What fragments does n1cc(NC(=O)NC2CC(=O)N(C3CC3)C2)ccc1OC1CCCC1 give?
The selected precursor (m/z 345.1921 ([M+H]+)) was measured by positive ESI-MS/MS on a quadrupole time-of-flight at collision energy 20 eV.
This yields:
Ion m/z,Height,ion
345.193,8,C18H25N4O3+
277.130,100,C13H17N4O3+
167.082,3,C8H11N2O2+
154.062,33,C6H8N3O2+
141.103,6,C7H13N2O+
137.035,4,C6H5N2O2+
124.076,94,C7H10NO+
96.081,6,C6H10N+
Collision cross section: 193.0
